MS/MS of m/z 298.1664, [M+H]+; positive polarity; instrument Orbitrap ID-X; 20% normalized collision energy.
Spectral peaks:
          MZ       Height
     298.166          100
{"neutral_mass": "297.1590", "formula": "C16H19N5O", "groups": "amide; pyridine; piperidine", "smiles": "O=C(c1ccccn1)N1CCC(c2nnc3n2CCC3)CC1"}
